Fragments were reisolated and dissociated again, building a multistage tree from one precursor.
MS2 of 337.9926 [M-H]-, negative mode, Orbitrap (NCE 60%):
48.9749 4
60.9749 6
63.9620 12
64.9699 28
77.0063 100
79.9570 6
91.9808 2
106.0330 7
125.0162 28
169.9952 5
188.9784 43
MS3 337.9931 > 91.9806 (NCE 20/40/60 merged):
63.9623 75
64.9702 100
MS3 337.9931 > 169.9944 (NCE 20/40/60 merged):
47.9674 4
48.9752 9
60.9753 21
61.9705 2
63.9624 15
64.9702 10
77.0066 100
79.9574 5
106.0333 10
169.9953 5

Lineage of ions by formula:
C11H13ClNO5S2- -(C10H11ClO3S)-> CH2NO2S-
C11H13ClNO5S2- -(C8H5ClO2)-> C3H8NO3S2-
Formula: C11H14ClNO5S2
Smiles: Cc1c(C(=O)O)cc(Cl)cc1S(=O)(=O)NCC[S+](C)[O-]
Name: 5-chloro-3-[(2-methanesulfinylethyl)sulfamoyl]-2-methylbenzoic acid
